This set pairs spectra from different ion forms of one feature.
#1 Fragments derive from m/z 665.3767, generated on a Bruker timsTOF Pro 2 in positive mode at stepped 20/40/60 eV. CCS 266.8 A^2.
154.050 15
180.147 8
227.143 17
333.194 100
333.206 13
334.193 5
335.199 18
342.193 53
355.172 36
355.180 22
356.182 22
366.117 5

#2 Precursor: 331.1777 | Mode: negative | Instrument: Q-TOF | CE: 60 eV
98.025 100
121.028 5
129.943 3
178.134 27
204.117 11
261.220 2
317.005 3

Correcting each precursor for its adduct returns 332.1847 from 665.3767 as [2M+H]+; 332.1850 from 331.1777 as [M-H]-.
Question: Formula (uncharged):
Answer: C17H24N4O3
Question: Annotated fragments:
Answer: from the [2M+H]+ precursor, 333.194 C17H25N4O3+, 154.050 C7H8NO3+
Question: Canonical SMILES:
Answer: O=C(CCN1C(=O)CCC1=O)Nc1cc(CC2CCCCC2)n[nH]1
